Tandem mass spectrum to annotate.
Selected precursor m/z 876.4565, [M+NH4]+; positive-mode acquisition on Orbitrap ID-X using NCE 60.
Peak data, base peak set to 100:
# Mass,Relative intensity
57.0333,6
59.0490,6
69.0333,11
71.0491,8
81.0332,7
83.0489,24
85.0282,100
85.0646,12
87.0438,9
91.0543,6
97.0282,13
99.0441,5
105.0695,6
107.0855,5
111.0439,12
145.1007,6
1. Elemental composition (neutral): C42H66O18
2. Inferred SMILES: COC1C(O)C(OC2CCC3(C)C(CCC4C3CCC3(C)C(C5=CC(=O)OC5)CCC43O)C2)OC(C)C1OC1OC(COC2OC(CO)C(O)C(O)C2O)C(O)C(O)C1O
3. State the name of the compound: Thevetin B
4. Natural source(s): Thevetia peruviana, Thevetia neriifolia, Cerbera manghas, Nerium oleander and others
